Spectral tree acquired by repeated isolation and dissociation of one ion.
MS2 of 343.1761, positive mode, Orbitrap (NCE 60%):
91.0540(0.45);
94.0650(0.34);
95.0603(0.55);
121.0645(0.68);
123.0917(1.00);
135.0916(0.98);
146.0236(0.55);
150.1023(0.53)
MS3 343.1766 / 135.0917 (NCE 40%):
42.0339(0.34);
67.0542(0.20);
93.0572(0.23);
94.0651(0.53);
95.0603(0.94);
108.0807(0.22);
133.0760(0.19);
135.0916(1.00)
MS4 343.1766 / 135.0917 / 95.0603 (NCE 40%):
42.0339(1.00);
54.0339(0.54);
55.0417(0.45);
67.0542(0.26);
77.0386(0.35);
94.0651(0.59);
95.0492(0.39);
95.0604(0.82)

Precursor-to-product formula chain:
C18H23N4O3+, minus C10H12N2O3 gives C8H11N2+, minus C3H4 gives C5H7N2+
Question: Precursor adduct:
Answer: [M+H]+
Question: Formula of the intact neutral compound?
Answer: C18H22N4O3
Question: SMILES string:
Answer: CCOC(=O)c1ccc(NC(=O)N2CCC(c3cnn(C)c3)C2)cc1
